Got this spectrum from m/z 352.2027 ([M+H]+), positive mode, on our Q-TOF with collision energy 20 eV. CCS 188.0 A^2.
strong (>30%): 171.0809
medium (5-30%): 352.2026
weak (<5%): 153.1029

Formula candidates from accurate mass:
C13H27ClFN7O (+1.3 ppm), C21H25N3O2 (+2.1 ppm), C16H23F2N7 (-8.2 ppm); 32 CHNOPSFCl formulas within 10 ppm
What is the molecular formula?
C21H25N3O2
Structural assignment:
COc1ccc2cc(CNCC3CCOC3c3nccn3C)ccc2c1
